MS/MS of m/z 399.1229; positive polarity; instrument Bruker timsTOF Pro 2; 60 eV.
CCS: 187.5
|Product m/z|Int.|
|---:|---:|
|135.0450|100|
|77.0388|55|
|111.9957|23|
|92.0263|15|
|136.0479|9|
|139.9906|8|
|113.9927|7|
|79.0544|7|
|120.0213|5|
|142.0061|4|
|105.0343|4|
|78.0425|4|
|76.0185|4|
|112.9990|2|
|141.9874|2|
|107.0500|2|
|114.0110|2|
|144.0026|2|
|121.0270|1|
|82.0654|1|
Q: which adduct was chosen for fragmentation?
[M+H]+
Best-fit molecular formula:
C20H19ClN4O3
Proposed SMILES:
COc1ccccc1-c1nc(C2CCN(C(=O)c3cncc(Cl)c3)CC2)no1
Name:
3-chloro-5-{4-[5-(2-methoxyphenyl)-1,2,4-oxadiazol-3-yl]piperidine-1-carbonyl}pyridine
